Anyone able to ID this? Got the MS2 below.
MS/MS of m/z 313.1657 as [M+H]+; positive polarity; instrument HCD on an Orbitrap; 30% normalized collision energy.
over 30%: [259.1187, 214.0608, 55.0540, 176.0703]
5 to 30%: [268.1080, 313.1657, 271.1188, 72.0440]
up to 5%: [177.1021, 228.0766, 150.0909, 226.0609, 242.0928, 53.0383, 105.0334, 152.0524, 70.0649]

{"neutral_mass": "312.1586", "formula": "C17H20N4O2", "groups": "amide; benzene ring; pyrazole", "smiles": "N(C(=O)c1ccc(C(=O)N(C)C)cc1)c1cnn(CC2CC2)c1"}
